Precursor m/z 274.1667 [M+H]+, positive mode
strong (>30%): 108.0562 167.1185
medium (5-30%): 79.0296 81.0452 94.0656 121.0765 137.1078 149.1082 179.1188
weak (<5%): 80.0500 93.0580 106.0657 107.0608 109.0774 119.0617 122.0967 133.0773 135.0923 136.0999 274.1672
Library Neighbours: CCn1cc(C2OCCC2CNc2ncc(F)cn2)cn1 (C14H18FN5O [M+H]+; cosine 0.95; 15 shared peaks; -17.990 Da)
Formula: C14H19N5O
Fragments: 179.1188 C10H15N2O+, 167.1185 C9H15N2O+, 149.1082 C9H13N2+, 121.0765 C7H9N2+, 108.0562 C5H6N3+
Rdbe: 8
Smiles: CCn1cc(C2OCCC2CNc2cnccn2)cn1
Instrument: Bruker timsTOF Pro 2
Collision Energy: 20/40/60 eV combined
Ccs: 164.1
